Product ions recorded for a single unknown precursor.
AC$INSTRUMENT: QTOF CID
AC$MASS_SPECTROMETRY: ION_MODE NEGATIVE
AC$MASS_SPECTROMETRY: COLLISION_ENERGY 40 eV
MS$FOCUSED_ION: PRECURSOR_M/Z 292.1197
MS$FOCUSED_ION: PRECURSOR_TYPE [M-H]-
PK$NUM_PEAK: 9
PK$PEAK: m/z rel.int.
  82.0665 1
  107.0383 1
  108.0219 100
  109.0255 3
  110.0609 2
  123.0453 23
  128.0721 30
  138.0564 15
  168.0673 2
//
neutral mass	293.1263
formula	C15H19NO5
rdbe	7
smiles	COc1ccccc1OCC(=O)NC1(C(=O)O)CCCC1
